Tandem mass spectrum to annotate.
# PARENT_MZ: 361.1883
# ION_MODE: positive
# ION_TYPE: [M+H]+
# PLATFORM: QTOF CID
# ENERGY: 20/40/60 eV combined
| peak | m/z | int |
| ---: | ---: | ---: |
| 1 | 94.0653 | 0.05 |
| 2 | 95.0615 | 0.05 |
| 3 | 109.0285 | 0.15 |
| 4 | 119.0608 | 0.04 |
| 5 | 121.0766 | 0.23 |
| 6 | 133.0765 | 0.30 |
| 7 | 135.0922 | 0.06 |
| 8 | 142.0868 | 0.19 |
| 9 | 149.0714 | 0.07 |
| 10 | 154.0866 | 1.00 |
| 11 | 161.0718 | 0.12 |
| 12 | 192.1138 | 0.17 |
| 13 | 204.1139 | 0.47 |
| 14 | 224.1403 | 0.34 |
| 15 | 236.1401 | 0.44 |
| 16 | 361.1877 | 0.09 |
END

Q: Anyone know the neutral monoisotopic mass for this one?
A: 360.1798
Q: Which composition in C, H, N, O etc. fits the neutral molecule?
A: C18H24N4O4
Q: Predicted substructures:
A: amide; lactam; methoxy; furan; pyrazole
Q: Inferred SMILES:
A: COCCN1C(=O)CC(CNC(=O)c2cocc2C)C1c1cnn(C)c1
